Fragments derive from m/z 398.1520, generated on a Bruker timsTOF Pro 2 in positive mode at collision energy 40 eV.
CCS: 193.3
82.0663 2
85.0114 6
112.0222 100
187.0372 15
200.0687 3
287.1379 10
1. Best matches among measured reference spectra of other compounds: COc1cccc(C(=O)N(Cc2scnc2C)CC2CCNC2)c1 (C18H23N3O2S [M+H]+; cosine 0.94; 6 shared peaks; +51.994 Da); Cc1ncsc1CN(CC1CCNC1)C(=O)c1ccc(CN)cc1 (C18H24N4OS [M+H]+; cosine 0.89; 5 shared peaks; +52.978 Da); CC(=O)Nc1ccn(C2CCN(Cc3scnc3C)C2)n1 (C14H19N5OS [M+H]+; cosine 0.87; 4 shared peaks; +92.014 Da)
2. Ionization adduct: [M+H]+
3. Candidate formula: C19H22F3N3OS
4. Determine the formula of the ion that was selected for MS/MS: C19H23F3N3OS+
5. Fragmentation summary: 187.0372 C9H6F3O+
6. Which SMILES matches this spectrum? Cc1ccc(C(=O)N(Cc2scnc2C)CC2CCNC2)cc1C(F)(F)F
7. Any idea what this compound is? 4-methyl-N-[(4-methyl-1,3-thiazol-5-yl)methyl]-N-[(pyrrolidin-3-yl)methyl]-3-(trifluoromethyl)benzamide
